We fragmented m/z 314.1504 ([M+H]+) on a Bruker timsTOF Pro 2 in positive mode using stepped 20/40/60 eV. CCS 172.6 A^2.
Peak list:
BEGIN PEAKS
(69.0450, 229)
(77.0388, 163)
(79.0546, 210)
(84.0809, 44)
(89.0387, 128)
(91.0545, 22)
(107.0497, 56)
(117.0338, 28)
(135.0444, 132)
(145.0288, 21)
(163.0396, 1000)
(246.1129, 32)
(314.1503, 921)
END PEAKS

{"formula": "C17H19N3O3", "groups": "carboxylic acid, amide, benzene ring, imidazole", "smiles": "O=C(O)Cc1ccc(C(=O)NC2CCCC2n2ccnc2)cc1"}
